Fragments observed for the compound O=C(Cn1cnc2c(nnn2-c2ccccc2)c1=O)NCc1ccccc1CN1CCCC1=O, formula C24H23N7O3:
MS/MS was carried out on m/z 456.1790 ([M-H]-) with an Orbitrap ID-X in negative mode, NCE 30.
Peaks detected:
122.035; 1.000 | 226.073; 0.581 (C11H8N5O-) | 141.045; 0.550 (C9H5N2-) | 212.057; 0.456 (C10H6N5O-) | 285.135; 0.383 | 198.067; 0.198 | 98.036; 0.189 | 286.119; 0.178
